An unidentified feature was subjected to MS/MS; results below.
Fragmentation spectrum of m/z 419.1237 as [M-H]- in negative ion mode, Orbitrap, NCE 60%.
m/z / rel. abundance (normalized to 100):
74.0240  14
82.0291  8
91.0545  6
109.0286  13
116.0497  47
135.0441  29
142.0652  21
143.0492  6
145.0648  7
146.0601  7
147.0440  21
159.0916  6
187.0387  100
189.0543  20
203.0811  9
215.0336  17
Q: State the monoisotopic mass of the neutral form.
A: 420.1321
Q: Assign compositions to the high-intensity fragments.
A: 215.0336 C12H7O4-; 189.0543 C11H9O3-; 187.0387 C11H7O3-; 147.0440 C9H7O2-; 142.0652 C10H8N-; 135.0441 C8H7O2-; 116.0497 C8H6N-; 74.0240 C2H4NO2-
Q: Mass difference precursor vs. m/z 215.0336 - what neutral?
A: C11H12N2O2
Q: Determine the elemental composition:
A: C23H20N2O6
Q: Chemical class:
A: Organic acids and derivatives / Carboxylic acids and derivatives
Q: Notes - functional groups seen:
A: carboxylic acid; amide; phenol; benzene ring; indole
Q: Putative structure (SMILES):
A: Cc1c(CC(=O)NC(Cc2c[nH]c3ccccc23)C(=O)O)c(=O)oc2cc(O)ccc12
Q: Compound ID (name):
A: EiM07-20340
